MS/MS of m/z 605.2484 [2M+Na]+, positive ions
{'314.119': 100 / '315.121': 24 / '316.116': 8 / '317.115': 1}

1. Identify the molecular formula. C16H21NO2S
2. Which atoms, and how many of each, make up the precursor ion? C32H42N2NaO4S2+
3. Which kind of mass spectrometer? Bruker timsTOF Pro 2
4. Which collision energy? 40 eV
5. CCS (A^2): 244.9
